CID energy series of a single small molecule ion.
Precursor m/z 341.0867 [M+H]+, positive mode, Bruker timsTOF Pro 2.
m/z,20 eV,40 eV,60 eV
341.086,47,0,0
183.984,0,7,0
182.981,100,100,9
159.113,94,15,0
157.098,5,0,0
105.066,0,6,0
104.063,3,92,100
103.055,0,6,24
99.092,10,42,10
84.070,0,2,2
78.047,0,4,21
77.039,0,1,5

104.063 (C8H8+) becomes the base peak at high energy, while 182.981 (C8H8Br+) holds that role at low energy.
Formula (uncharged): C15H21BrN2O2. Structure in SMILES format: c1(C(C)N2CCN(CCC(=O)O)CC2)ccc(Br)cc1.
